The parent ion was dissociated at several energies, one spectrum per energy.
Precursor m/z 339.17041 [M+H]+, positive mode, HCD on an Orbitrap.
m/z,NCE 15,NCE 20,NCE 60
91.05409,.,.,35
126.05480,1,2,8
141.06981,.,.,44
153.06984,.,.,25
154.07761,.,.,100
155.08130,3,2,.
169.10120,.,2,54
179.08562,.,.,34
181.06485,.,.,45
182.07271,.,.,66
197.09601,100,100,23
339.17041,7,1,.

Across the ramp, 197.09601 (C14H13O+) is the base peak at the low end and 154.07761 (C12H10+) at the high end.
Formula	C20H22N2O3
Smiles	Cc1ccc(Oc2ccccc2CNC(=O)C2CCNC(=O)C2)cc1
